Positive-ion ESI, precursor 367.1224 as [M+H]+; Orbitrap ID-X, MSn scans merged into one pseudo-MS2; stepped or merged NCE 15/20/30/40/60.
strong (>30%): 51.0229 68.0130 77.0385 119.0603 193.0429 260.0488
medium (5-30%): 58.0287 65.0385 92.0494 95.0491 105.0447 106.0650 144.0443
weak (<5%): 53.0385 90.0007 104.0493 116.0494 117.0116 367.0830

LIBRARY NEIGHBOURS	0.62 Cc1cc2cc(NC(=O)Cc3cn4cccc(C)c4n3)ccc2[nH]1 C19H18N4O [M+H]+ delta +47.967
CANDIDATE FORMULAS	C19H18N4O2S (+0.2 ppm), C13H23ClF4N2OS (-1.2 ppm), C16H22ClF3N2S (+1.9 ppm); 60 CHNOPSFCl formulas within 5 ppm
FORMULA	C19H18N4O2S
PRECURSOR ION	C19H19N4O2S+
FRAGMENTS	260.0488 C12H10N3O2S+, 116.0494 C8H6N+, 106.0650 C7H8N+, 104.0493 C7H6N+, 92.0494 C6H6N+, 77.0385 C6H5+, 58.0287 C2H4NO+
GROUPS	amide; thioether; benzene ring; pyrimidine
SMILES	Cc1ccc(NC(=O)CSc2nc(=O)cc(N)n2-c2ccccc2)cc1
